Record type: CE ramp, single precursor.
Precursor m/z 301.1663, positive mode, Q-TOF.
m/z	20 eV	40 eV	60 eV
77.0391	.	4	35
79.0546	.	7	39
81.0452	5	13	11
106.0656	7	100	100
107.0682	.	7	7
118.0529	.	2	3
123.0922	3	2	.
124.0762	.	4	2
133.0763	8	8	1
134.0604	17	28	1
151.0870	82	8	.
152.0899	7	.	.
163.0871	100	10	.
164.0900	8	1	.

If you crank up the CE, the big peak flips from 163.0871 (C9H11N2O+) to 106.0656 (C7H8N+).
1. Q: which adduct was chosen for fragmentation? [M+H]+
2. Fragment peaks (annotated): 163.0871 C9H11N2O+, 151.0870 C8H11N2O+, 134.0604 C8H8NO+, 106.0656 C7H8N+, 81.0452 C4H5N2+, 77.0391 C6H5+
3. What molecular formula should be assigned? C16H20N4O2
4. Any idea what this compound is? 5,6-dimethyl-N-{[(2S,3R)-2-(1H-pyrazol-4-yl)oxolan-3-yl]methyl}pyridine-2-carboxamide
5. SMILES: Cc1ccc(C(=O)NCC2CCOC2c2cn[nH]c2)nc1C
